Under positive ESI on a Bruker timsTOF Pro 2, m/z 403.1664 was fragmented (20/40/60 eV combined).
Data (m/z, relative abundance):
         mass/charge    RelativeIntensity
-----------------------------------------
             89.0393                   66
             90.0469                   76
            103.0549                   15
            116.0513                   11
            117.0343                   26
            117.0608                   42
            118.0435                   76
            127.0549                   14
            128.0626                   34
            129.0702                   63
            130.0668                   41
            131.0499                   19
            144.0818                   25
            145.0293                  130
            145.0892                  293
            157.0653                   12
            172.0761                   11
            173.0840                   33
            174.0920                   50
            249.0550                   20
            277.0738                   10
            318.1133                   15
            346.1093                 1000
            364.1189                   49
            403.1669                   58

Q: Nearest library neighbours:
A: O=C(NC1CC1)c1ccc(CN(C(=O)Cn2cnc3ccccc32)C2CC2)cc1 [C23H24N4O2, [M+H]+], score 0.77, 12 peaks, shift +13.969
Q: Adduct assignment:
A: [M+H]+
Q: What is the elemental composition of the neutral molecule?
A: C24H22N2O4
Q: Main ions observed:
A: 346.1093 C21H16NO4+, 145.0892 C10H11N+, 145.0293 C9H5O2+
Q: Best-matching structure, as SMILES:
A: O=C(NC1CC1)c1ccc(CN(C(=O)c2cc3ccccc3c(=O)o2)C2CC2)cc1
